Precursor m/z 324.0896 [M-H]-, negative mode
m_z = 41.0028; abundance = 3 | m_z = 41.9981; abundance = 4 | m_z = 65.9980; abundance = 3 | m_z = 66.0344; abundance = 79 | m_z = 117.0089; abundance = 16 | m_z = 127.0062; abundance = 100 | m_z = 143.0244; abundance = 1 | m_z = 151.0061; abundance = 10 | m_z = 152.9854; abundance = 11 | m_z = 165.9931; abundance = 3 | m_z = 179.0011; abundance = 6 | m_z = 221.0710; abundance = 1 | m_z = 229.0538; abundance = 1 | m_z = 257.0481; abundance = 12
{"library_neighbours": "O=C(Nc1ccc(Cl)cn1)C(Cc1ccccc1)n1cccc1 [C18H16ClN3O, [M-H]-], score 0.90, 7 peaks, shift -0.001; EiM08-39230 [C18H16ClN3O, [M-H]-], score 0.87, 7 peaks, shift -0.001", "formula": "C18H16ClN3O", "precursor_ion": "C18H15ClN3O-", "groups": "amide, benzene ring, pyridine, aryl chloride", "smiles": "O=C(Nc1ccc(Cl)nc1)C(Cc1ccccc1)n1cccc1", "instrument": "Orbitrap ID-X", "collision_energy": "60% (normalized)"}
